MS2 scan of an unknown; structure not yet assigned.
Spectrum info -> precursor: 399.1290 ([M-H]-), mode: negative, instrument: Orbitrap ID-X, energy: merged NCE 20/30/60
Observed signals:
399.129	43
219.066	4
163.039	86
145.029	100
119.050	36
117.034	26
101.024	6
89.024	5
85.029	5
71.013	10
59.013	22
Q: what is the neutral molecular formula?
C18H24O10
Which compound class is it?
Lipids and lipid-like molecules / Glycerolipids
Detected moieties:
ester, phenol, alcohol, glycoside, benzene ring
Can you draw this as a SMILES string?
O=C(C=Cc1ccc(O)cc1)OC(CO)COC1OC(CO)C(O)C(O)C1O
Q: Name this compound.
Regaloside H
